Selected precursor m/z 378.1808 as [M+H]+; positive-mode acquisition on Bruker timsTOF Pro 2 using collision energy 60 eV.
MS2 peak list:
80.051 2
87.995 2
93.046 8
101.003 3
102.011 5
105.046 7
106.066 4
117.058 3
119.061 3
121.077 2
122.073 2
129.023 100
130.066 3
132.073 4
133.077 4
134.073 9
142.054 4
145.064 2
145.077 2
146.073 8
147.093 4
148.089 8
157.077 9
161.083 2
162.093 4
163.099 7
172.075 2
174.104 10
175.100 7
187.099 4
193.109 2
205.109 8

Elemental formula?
C17H24ClN7O
What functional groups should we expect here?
amide, secondary amine, aniline nitrogen, pyrrolidine, pyrazole, pyrimidine, aryl chloride
Structure, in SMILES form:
CNC(=O)c1nc(C)c(C)c(N2CCC(NCc3nn(C)cc3Cl)C2)n1
